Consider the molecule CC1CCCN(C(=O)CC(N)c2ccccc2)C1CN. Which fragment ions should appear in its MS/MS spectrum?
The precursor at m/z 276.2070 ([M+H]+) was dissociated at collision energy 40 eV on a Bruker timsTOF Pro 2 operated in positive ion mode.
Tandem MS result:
ProductMz|Relative intensity|Annotation
242.1548|22|C16H20NO+
155.1190|100|C8H15N2O+
154.1246|41|C9H16NO+
153.1397|36|C9H17N2+
131.0503|40|C9H7O+
112.1132|69|C7H14N+
110.0975|24|C7H12N+
106.0663|25|C7H8N+
103.0550|18|C8H7+
95.0865|25|C7H11+
84.0818|5|C5H10N+
83.0867|7|C6H11+
Ion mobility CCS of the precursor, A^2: 166.3
